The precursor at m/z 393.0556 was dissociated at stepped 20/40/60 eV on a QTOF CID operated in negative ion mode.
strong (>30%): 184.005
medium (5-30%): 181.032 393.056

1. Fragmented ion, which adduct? [M-H]-
2. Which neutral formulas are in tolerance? C15H17F3N2O3S2 (-1.0 ppm), C22H15ClO5 (+5.3 ppm), C23H16F2S2 (-8.3 ppm), C16H18Cl2F2N2O3 (-8.6 ppm), C25H14O3S (-8.9 ppm); 222 CHNOPSFCl formulas within 10 ppm
3. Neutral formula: C15H17F3N2O3S2
4. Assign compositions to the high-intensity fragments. 184.005 C5H5F3NOS-; 181.032 C9H9O2S-
5. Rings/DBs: 7
6. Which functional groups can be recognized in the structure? amide, sulfonamide, thioether, benzene ring, trifluoromethyl
7. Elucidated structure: O=C(NCC(F)(F)F)C1CSCN1S(=O)(=O)c1ccc2c(c1)CCC2
